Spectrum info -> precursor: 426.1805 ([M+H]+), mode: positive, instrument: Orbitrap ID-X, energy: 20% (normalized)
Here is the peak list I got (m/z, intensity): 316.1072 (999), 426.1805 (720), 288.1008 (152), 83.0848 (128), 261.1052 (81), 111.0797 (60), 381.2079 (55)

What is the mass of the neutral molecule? 425.1731
Formula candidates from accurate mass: C21H24ClN7O (+0.3 ppm), C14H31F3N3O4PS (+1.7 ppm), C16H32N3O6PS (-4.0 ppm); 70 CHNOPSFCl formulas within 5 ppm
Molecular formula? C21H24ClN7O
Fragment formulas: 316.1072 C14H15ClN7+
Neutral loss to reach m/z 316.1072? C7H10O
SMILES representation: O=C(CC1CCCC1)N1CCN(c2ncnc3c2nnn3-c2ccc(Cl)cc2)CC1
